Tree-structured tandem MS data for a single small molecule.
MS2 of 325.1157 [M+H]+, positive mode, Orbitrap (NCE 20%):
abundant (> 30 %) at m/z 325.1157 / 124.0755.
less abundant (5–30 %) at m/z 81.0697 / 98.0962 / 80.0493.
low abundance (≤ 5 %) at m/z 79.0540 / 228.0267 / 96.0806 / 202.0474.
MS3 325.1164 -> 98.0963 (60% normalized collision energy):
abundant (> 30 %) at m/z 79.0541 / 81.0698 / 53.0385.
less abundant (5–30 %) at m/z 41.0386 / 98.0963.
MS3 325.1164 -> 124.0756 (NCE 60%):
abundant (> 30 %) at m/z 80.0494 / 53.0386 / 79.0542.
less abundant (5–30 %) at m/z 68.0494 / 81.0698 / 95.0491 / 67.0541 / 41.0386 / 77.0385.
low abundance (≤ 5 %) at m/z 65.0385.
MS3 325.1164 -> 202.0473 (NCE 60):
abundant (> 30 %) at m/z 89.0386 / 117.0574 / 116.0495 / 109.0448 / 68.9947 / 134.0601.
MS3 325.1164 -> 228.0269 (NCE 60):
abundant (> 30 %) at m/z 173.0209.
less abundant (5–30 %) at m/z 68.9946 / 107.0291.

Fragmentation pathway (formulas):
C16H16F3N2O2+ -(C10H4F3NO2)-> C6H12N+
C16H16F3N2O2+ -(C9H6F3NO)-> C7H10NO+
C16H16F3N2O2+ -(C7H9NO)-> C9H7F3NO+
C16H16F3N2O2+ -(C6H11N)-> C10H5F3NO2+
Question: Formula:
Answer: C16H15F3N2O2
Question: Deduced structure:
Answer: C(=O)(c1cc2ccc(OC(F)(F)F)cc2[nH]1)N1CC2CCC1C2
